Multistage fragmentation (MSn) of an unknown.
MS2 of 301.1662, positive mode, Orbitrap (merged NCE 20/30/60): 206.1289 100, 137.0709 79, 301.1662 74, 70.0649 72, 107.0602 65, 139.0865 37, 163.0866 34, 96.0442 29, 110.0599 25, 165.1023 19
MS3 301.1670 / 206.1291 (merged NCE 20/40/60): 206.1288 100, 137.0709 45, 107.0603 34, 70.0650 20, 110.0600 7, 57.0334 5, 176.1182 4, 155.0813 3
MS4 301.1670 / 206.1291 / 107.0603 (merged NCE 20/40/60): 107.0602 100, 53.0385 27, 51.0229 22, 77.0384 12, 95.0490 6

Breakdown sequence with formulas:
C16H21N4O2+, minus C5H5NO gives C11H16N3O+, minus C5H9NO gives C6H7N2+
{"adduct": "[M+H]+", "formula": "C16H20N4O2", "smiles": "c1cncc(OC2CCN(Cc3n[nH]c4c3COCC4)C2)c1"}
